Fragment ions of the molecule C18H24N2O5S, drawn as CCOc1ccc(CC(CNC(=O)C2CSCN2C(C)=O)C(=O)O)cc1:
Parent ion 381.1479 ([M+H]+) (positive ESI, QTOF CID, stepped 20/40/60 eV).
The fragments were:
Dominant, > 30 %:
88.0224 [C3H6NS+], 189.0918 [C12H13O2+], 158.0277 [C6H8NO2S+], 130.0328 [C5H8NOS+], 107.0498 [C7H7O+]
Intermediate, 5–30 %:
135.0812 [C9H11O+], 363.1380 [C18H23N2O4S+], 133.0658 [C9H9O+], 321.1280 [C16H21N2O3S+], 105.0707 [C8H9+], 339.1374 [C16H23N2O4S+], 224.1289 [C12H18NO3+], 206.1184 [C12H16NO2+], 161.0603 [C10H9O2+]
Minor, ≤ 5 %:
177.0918 [C11H13O2+], 175.0544, 133.0438 [C4H9N2OS+], 161.0963 [C11H13O+], 345.1265 [C18H21N2O3S+], 381.1497 [C18H25N2O5S+]
